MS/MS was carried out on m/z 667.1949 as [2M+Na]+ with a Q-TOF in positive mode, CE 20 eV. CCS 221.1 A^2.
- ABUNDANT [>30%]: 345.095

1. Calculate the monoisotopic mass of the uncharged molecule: 322.1041
2. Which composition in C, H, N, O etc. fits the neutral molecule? C15H13F3N4O
